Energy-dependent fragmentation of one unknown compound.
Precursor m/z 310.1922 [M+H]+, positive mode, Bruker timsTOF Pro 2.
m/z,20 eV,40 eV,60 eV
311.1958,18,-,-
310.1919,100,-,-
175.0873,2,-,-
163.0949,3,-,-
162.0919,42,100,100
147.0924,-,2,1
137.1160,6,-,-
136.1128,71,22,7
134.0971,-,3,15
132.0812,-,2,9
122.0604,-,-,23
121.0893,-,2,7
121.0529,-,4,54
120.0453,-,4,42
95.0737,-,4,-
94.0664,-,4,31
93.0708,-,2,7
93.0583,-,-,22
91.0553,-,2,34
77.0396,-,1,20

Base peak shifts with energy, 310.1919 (C19H24N3O+) first, then 162.0919 (C10H12NO+) at the top of the ramp.
Fragments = 162.0919 C10H12NO+; 136.1128 C9H14N+; 134.0971 C9H12N+; 122.0604 C7H8NO+; 121.0529 C7H7NO+; 120.0453 C7H6NO+; 94.0664 C6H8N+; 93.0583 C6H7N+
Formula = C19H23N3O
Smiles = Cc1cc(C(=O)Nc2ccc3c(c2)CNCC3)c(C)n1C1CC1
